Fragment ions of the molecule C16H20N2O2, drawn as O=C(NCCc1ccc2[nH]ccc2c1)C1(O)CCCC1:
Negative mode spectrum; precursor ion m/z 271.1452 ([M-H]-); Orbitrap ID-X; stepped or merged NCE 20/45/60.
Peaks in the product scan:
strong (>30%): 271.1452 [C16H19N2O2-]
medium (5-30%): 81.0341 [C5H5O-] 83.0497 [C5H7O-] 128.0712 [C6H10NO2-] 129.0579 [C9H7N-] 130.0657 [C9H8N-] 159.0922 [C10H11N2-] 187.0872 [C11H11N2O-]
weak (<5%): 41.9981 [CNO-] 44.0137 [CH2NO-] 112.0200 142.0656 [C10H8N-]
